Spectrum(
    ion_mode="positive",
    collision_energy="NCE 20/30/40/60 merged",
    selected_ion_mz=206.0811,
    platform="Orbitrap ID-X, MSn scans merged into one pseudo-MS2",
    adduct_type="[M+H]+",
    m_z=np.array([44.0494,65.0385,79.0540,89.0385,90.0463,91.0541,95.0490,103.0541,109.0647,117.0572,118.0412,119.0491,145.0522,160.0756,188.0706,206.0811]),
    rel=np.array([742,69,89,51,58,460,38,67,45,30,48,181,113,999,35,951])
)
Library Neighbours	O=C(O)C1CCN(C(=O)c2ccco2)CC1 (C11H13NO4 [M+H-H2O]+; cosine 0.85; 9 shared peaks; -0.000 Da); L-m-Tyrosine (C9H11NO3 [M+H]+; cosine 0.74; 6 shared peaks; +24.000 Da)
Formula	C11H11NO3
Precursor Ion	C11H12NO3+
Diagnostic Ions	91.0541 = benzyl/tropylium
Smiles	CN1CC(C(=O)O)c2ccccc2C1=O
